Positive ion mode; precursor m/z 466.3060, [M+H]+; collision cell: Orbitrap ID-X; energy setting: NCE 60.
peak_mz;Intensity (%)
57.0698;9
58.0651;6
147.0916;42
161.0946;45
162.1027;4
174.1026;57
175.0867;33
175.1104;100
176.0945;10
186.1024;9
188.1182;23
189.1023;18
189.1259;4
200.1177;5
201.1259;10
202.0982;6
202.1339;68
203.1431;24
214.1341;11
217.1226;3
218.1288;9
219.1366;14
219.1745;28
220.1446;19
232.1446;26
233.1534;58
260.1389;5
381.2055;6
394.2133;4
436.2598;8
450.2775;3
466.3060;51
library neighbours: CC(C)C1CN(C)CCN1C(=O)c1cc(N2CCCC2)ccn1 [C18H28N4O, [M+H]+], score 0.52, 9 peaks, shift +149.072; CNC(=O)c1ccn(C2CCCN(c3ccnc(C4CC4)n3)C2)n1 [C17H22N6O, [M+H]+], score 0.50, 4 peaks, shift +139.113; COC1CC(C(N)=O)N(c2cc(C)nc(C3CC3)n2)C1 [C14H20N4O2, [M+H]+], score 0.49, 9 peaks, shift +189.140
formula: C28H39N3O3
fragments: 233.1534 C15H21O2+, 202.1339 C12H16N3+, 175.1104 C10H13N3+, 174.1026 C10H12N3+, 161.0946 C9H11N3+
class: Organic oxygen compounds > Organooxygen compounds > Carbonyl compounds
smiles: c1(C(=O)Cn2c(NCCCO)nc3cc(C)c(C)cc32)cc(C(C)(C)C)c(O)c(C(C)(C)C)c1
